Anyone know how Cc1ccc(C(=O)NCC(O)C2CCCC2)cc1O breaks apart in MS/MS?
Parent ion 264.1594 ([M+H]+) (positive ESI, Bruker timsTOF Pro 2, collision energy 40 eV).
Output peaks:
strong (>30%): 107.0498 [C7H7O+] 135.0449 [C8H7O2+]
medium (5-30%): 77.0391 [C6H5+] 79.0549 [C6H7+] 109.0652 [C7H9O+]
weak (<5%): 91.0550 [C7H7+] 95.0860 [C7H11+]
CCS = 164.8
